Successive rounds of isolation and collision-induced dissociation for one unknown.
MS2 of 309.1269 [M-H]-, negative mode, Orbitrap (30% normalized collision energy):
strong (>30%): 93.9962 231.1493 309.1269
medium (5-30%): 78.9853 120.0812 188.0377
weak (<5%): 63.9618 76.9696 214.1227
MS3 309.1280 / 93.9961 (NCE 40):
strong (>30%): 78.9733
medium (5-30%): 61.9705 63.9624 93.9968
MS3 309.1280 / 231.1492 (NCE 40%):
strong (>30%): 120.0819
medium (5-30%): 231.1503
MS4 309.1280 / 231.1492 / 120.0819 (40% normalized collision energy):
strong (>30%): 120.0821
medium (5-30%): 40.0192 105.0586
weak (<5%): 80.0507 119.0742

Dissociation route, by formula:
C15H21N2O3S-, minus C14H17NO gives CH4NO2S-
C15H21N2O3S-, minus CH2O2S gives C14H19N2O-, minus C6H9NO gives C8H10N-
What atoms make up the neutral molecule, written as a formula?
C15H22N2O3S
Assigned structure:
C1CN(S(C)(=O)=O)CCC1C(=O)Nc1cc(C)cc(C)c1
